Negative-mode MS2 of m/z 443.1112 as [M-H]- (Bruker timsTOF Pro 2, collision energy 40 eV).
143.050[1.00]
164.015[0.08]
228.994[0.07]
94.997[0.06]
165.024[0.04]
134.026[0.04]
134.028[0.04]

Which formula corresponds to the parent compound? C22H24N2O4S2. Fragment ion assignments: 143.050 C10H7O-, 134.028 C4H8NO2S-, 94.997 C5H3S-. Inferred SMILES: O=C(Cc1ccc(S(=O)(=O)N2CCCC2)s1)NCCOc1ccc2ccccc2c1. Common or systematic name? N-[2-(naphthalen-2-yloxy)ethyl]-2-[5-(pyrrolidine-1-sulfonyl)thiophen-2-yl]acetamide.
